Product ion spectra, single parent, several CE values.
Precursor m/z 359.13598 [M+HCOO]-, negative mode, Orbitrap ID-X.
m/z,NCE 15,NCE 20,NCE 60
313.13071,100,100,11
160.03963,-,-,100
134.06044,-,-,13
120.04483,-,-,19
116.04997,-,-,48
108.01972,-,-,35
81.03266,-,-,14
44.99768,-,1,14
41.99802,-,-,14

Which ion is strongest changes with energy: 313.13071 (C16H17N4O3-) at the low end, 160.03963 (C9H6NO2-) at the high end.
Question: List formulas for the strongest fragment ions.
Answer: 313.13071 C16H17N4O3-; 160.03963 C9H6NO2-; 134.06044 C8H8NO-; 120.04483 C7H6NO-; 116.04997 C8H6N-; 108.01972 C4H2N3O-; 81.03266 C3H3N3-; 41.99802 CNO-
Question: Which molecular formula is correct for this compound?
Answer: C16H18N4O3
Question: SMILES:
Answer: O=C(CNC(=O)c1ccccc1)Nc1cnn(C2CCOC2)c1
